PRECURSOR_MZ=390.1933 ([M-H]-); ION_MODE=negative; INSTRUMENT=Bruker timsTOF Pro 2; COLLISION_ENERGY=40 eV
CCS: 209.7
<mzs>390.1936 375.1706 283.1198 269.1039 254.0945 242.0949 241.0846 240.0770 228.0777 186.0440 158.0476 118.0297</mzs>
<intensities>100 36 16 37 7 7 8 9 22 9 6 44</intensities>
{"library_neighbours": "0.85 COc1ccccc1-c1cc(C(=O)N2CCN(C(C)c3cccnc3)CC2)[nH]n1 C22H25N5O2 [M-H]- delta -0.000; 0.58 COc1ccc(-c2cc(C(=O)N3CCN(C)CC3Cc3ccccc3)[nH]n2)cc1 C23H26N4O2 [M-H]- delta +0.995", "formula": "C22H25N5O2", "smiles": "COc1ccccc1-c1cc(C(=O)N2CCN(C(C)c3ccccn3)CC2)[nH]n1"}
